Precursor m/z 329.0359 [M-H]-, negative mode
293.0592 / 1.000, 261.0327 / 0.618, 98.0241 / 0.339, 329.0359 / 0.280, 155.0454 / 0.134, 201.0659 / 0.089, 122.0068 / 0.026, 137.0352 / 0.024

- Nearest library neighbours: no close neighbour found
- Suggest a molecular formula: C13H15ClN2O4S
- Major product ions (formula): 293.0592 C13H13N2O4S-; 261.0327 C12H9N2O3S-; 155.0454 C6H7N2O3-; 98.0241 C4H4NO2-
- Index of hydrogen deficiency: 7
- Name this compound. N-[2-(5-chlorothiophen-2-yl)-2-methoxyethyl]-2-(2,5-dioxopyrrolidin-1-yl)acetamide
- What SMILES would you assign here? C(CNC(=O)CN1C(=O)CCC1=O)(OC)c1ccc(Cl)s1
- MS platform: Orbitrap ID-X
- CE: NCE 20
